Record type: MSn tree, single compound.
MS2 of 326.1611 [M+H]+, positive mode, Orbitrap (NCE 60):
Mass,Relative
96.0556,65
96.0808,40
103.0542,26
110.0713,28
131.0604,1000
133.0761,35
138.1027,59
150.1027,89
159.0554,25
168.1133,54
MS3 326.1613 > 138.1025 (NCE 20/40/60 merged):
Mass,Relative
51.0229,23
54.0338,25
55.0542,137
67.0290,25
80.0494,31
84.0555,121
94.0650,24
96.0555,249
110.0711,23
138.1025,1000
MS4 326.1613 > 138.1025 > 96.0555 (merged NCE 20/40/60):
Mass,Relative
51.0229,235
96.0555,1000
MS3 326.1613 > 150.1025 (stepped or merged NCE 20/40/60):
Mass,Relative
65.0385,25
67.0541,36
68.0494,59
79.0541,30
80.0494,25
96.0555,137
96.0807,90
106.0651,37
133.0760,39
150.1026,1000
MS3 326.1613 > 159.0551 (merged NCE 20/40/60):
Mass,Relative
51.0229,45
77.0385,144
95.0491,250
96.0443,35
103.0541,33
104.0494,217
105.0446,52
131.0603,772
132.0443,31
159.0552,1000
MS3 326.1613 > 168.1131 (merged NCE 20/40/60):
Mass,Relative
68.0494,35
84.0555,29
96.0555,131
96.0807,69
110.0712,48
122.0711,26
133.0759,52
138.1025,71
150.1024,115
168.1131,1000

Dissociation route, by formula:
C17H20N5O2+ -(C10H8N2O2)-> C7H12N3+ -(C3H6)-> C4H6N3+
C17H20N5O2+ -(C9H8N2O2)-> C8H12N3+
C17H20N5O2+ -(C8H13N3O)-> C9H7N2O+
C17H20N5O2+ -(C9H6N2O)-> C8H14N3O+
What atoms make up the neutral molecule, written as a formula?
C17H19N5O2
SMILES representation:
O=C(Cc1ccc2cn[nH]c2c1)Nc1cc(C2CCOCC2)[nH]n1
